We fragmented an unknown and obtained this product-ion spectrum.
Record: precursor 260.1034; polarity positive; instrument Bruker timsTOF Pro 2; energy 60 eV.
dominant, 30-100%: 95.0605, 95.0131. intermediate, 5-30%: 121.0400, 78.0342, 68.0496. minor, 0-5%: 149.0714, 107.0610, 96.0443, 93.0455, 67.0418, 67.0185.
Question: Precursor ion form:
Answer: [M+H]+
Question: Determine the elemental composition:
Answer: C13H13N3O3
Question: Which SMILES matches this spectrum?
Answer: O=C(CCNC(=O)c1ccoc1)Nc1cccnc1
